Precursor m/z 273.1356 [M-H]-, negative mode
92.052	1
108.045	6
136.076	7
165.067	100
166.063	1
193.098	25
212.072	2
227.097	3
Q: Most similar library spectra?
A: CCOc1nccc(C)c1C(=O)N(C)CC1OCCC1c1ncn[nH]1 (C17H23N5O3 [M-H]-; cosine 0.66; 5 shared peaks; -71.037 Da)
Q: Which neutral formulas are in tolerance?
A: C14H18N4O2 (-0.4 ppm), C9H21F3N4S (-3.7 ppm), C9H18F4N4O (+4.4 ppm); 15 CHNOPSFCl formulas within 10 ppm
Q: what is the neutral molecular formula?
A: C14H18N4O2
Q: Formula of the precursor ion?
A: C14H17N4O2-
Q: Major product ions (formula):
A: 193.098 C10H13N2O2-; 165.067 C8H9N2O2-; 136.076 C8H10NO-; 108.045 C6H6NO-
Q: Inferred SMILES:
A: CCOc1nc(C)ccc1C(=O)N(C)Cc1c[nH]cn1
Q: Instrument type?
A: Bruker timsTOF Pro 2
Q: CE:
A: 20 eV
Q: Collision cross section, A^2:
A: 170.6
